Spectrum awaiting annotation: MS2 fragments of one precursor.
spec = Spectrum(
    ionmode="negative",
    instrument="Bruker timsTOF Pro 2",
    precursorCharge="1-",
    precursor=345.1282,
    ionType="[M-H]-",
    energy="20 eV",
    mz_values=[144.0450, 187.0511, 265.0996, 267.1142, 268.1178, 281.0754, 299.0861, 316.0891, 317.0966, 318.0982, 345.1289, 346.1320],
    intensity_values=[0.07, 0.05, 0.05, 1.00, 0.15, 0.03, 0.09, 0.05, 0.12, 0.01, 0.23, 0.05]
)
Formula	C18H22N2O3S
Smiles	CCS(=O)C1CCCCC1NC(=O)c1cc2ccccc2c(=O)[nH]1
